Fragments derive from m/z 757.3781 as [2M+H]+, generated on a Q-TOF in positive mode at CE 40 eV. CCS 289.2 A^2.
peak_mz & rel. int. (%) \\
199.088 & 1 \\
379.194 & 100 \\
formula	C22H23FN4O
precursor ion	C44H47F2N8O2+
